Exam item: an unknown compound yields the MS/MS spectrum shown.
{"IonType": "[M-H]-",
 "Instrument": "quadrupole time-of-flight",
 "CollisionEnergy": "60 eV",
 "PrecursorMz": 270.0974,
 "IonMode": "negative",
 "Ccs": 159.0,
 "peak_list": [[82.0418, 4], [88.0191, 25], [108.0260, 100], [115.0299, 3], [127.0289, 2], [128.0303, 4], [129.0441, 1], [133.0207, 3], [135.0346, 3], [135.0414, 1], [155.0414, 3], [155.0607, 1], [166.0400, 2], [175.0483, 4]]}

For [M-H]- the neutral molecule weighs 270.0974 + 1.0073 = 271.1047.
Of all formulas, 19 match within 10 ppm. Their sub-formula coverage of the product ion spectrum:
C11H12F3N5 +0.7 ppm, 99%
C13H18FNO2S +1.7 ppm, 93%
C8H21N3O3S2 +8.3 ppm, 73%
C13H15F2NO3 +9.9 ppm, 92%
We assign C11H12F3N5, which fits the MS/MS peaks best (+0.7 ppm; RDBE = 7).
Fragment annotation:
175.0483 C7H6F3N2-, loss of C4H5N3
155.0414 C7H5F2N2-, loss of C4H6FN3
128.0303 C6H4F2N-, loss of C5H7FN4
88.0191 C6H2N-, loss of C5H9F3N4
82.0418 C3H4N3-, loss of C8H7F3N2
The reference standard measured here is 3-methyl-N-[2-(1H-1,2,3-triazol-4-yl)ethyl]-5-(trifluoromethyl)pyridin-2-amine, C11H12F3N5, Cc1cc(C(F)(F)F)cnc1NCCc1c[nH]nn1.
